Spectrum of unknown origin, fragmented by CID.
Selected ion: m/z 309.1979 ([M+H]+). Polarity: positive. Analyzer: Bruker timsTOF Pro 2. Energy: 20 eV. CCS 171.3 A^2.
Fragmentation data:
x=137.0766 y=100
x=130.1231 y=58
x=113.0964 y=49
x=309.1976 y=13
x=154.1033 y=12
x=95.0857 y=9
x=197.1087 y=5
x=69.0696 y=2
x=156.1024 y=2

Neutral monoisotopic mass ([M+H]+): 309.1979 - 1.0073 = 308.1906 Da
Mass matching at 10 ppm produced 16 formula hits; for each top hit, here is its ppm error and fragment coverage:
C14H26F2N2O3 -1.7 ppm, 50%
C17H25FN2O2 +2.0 ppm, 99%
C9H24N8O4 -4.6 ppm, 50%
C10H22F2N8O +7.0 ppm, 54%
C12H28N4O3S +7.8 ppm, 52%
Top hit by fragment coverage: C17H25FN2O2 [+2.0 ppm, RDBE 6]
MS2 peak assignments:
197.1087 C10H14FN2O+, loss of C7H12O
154.1033 C9H13FN+, loss of C8H13NO2
137.0766 C9H10F+, loss of C8H16N2O2
130.1231 C7H16NO+, loss of C10H10FNO
113.0964 C7H13O+, loss of C10H13FN2O
95.0857 C7H11+, loss of C10H15FN2O2
Parts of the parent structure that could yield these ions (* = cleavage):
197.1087 *NC(=O)NCc1cc(C)c(F)c(C)c1
154.1033 *NCc1cc(C)c(F)c(C)c1
137.0766 *Cc1cc(C)c(F)c(C)c1
130.1231 *NC(C)C1CCOCC1
Taken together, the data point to C1COCCC1C(C)NC(=O)NCc1cc(C)c(F)c(C)c1 (C17H25FN2O2).
